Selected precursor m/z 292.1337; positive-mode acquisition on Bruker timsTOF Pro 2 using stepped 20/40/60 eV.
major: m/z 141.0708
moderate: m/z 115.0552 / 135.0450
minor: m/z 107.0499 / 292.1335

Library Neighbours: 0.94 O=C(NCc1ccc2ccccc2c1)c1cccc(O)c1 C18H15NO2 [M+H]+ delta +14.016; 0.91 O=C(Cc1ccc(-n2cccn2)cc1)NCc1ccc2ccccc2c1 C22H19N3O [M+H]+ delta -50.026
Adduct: [M+H]+
Formula: C19H17NO2
Rdbe: 12
Smiles: Cc1ccc(C(=O)NCc2ccc3ccccc3c2)cc1O
